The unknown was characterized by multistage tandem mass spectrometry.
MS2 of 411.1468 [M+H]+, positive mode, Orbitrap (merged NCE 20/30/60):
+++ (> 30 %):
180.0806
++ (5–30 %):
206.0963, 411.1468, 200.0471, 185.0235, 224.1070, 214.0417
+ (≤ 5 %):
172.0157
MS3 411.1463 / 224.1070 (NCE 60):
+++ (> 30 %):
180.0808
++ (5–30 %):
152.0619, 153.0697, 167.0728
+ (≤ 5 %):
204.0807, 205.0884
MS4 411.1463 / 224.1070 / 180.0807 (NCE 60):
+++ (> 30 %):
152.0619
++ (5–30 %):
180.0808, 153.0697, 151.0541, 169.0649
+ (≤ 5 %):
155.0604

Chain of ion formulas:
C23H24ClN2O3+, minus C8H10ClNO2 gives C15H14NO+, minus C2H4O gives C13H10N+
formula	C23H23ClN2O3
smiles	Clc1cc(OC)c(NCC(O)Cn2c3ccccc3c3ccccc32)cc1OC
